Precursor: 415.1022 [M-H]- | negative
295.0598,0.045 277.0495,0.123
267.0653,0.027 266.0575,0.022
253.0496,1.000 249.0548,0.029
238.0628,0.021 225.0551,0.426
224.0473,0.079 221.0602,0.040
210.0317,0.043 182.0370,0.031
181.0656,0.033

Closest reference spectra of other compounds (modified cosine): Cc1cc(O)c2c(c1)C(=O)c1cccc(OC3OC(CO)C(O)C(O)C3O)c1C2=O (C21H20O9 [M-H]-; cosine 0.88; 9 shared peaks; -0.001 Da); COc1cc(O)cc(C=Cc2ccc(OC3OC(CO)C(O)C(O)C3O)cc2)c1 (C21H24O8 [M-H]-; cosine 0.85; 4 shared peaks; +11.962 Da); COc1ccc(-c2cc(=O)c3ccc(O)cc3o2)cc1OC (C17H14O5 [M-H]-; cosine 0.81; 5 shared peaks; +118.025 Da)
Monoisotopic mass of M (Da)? 416.1107
Which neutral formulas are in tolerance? C17H20Cl2F2N6 (0.0 ppm), C16H27Cl2FN2O3S (-2.1 ppm), C21H20O9 (-3.0 ppm); 116 CHNOPSFCl formulas within 5 ppm
Formula: C21H20O9
Losses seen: C6H10O5 (an anhydrohexose) to 253.0496
What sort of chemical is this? Benzenoids > Anthracenes > Anthraquinones
Functional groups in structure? ketone, phenol, alcohol, glycoside, benzene ring
Report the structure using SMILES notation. c1(OC2OC(CO)C(O)C(O)C2O)cc(C)cc2c1C(=O)c1c(O)cccc1C2=O
Which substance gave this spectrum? Chrysophanein
Organism(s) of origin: Picramnia latifolia
Instrument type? Orbitrap ID-X, MSn scans merged into one pseudo-MS2
CE: merged NCE 15/20/40/60
